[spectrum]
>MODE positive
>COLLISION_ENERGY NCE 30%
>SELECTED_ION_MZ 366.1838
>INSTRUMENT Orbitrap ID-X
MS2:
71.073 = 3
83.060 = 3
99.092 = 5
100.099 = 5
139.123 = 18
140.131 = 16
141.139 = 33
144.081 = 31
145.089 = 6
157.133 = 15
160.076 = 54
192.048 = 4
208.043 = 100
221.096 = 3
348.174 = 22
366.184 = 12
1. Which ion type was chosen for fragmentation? [M+H]+
2. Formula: C18H27N3O3S
3. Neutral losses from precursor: H2O (water) to 348.174
4. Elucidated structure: Cc1c(S(=O)(=O)N2CCN(CC(C)(C)O)CC2)c2ccccc2n1C
